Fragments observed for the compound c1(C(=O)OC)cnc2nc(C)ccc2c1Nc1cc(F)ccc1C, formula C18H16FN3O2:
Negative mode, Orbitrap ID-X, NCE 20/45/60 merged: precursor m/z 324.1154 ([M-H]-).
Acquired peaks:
41.0028,3
41.9982,2
141.0583,3
249.0833,15
250.0791,4
263.0857,2
264.0943,31
272.0850,2
274.0789,5
290.0736,5
292.0894,47
324.1156,100
